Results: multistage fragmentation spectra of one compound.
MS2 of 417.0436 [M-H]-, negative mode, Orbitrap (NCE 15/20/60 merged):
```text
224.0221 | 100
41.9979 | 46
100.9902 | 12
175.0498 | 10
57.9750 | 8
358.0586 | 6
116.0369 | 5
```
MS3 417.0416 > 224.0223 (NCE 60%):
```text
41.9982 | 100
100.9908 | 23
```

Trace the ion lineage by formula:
C18H14ClN4O4S- -(C9H7NO2S)-> C9H7ClN3O2-
1. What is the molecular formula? C18H15ClN4O4S
2. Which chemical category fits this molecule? N-phenylthioureas
3. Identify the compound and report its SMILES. COC(=O)c1ccc(NC(=S)NC(=O)c2ccc(Cn3cc(Cl)cn3)o2)cc1
